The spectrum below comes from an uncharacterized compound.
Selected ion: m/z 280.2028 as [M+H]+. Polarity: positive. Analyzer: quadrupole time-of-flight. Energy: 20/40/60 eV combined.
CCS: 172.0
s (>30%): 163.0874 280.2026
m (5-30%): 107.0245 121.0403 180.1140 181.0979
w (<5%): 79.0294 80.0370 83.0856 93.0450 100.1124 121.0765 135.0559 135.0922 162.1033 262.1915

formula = C15H25N3O2
name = N-(1-hydroxy-4-methylpentan-3-yl)-6-methyl-5H,6H,7H,8H-imidazo[1,2-a]pyridine-2-carboxamide
smiles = CC1CCc2nc(C(=O)NC(CCO)C(C)C)cn2C1
